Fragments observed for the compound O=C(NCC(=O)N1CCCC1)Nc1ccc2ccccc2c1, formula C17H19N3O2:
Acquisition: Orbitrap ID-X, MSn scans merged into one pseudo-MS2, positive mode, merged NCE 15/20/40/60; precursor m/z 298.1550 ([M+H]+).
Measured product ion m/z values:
s [> 30 %]: [72.0807 / 129.1023 / 155.0816]
m [5–30 %]: [56.0131 / 84.0807 / 101.0345]
w [≤ 5 %]: [42.0339 / 55.0542 / 98.0599 / 112.0756 / 113.0345 / 144.0808]
